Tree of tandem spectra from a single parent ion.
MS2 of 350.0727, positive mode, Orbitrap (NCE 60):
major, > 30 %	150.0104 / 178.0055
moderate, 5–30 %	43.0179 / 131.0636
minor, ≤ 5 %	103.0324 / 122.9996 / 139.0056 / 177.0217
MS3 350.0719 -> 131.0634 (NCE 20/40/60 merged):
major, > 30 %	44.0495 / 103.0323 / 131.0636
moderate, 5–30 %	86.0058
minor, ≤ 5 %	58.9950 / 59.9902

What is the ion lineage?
C16H17ClN3O2S+ -(C11H6ClNO2)-> C5H11N2S+
ADDUCT	[M+H]+
FORMULA	C16H16ClN3O2S
SMILES	CCSC1=NCCN1C(=O)c1c(-c2ccccc2Cl)noc1C
